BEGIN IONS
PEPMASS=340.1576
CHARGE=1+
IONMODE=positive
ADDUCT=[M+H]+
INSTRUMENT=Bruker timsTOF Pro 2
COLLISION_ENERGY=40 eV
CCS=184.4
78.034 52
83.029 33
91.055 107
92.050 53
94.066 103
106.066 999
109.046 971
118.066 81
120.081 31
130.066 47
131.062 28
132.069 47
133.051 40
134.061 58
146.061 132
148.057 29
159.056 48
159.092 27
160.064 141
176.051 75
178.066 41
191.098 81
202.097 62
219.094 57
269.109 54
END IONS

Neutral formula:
C18H18FN5O
What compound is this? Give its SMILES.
CN(CCc1ccccn1)C(=O)c1cn(Cc2cccc(F)c2)nn1
